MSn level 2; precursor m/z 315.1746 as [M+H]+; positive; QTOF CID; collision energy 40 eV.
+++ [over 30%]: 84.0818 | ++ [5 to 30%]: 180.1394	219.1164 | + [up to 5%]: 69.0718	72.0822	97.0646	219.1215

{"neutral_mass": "314.1664", "formula": "C15H26N2O3S", "rdbe": "4", "groups": "amide, sulfonamide, piperidine, pyrrolidine", "smiles": "O=C(C1CCCC1)N1CCCC(S(=O)(=O)N2CCCC2)C1", "name": "1-cyclopentanecarbonyl-3-(pyrrolidine-1-sulfonyl)piperidine"}
